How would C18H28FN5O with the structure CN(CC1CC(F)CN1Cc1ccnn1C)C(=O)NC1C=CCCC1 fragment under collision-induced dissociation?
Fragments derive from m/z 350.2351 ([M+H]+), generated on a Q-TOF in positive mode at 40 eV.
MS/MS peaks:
79.0544 | 21 C6H7+; 81.0702 | 72 C6H9+; 95.0606 | 999 C5H7N2+; 102.0719 | 66 C5H9FN+; 126.1031 | 22 C6H12N3+; 196.1252 | 225 C10H15FN3+; 227.1667 | 37 C11H20FN4+.
Collision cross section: 183.5
